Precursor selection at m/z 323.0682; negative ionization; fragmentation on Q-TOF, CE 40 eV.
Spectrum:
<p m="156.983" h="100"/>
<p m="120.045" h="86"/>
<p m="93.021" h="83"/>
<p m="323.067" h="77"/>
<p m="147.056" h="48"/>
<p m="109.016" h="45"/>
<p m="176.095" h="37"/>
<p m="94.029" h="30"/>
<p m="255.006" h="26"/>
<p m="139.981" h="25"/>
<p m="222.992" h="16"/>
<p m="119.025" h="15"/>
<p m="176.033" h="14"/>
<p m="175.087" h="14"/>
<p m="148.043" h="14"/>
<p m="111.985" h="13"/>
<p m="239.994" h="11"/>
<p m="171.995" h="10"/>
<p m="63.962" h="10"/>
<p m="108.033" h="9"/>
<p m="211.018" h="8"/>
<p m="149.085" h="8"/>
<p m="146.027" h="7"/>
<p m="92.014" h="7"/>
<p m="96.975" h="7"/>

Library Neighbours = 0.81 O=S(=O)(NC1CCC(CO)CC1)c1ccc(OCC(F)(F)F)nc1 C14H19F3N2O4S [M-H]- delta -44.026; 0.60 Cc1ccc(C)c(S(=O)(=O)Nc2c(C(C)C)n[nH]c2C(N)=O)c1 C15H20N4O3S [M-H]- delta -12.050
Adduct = [M-H]-
Formula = C12H15F3N2O3S
Fragments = 255.006 C7H6F3N2O3S-, 222.992 C7H4F3NO2S-, 176.033 C7H5F3NO-, 156.983 C5H3NO3S-, 148.043 C5H10NO2S-, 139.981 C5H2NO2S-, 94.029 C5H4NO-, 93.021 C5H3NO-
Name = N-cyclopentyl-6-(2,2,2-trifluoroethoxy)pyridine-3-sulfonamide
Smiles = C1(NS(=O)(=O)c2ccc(OCC(F)(F)F)nc2)CCCC1
